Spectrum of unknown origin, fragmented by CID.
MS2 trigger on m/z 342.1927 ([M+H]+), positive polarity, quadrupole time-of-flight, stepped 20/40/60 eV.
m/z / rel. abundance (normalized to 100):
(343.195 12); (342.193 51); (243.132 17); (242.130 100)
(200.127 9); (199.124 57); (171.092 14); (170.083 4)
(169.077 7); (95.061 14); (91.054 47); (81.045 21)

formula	C18H23N5O2
smiles	C1CNC(=O)CN1C(=O)NCc1nccn1CCCc1ccccc1
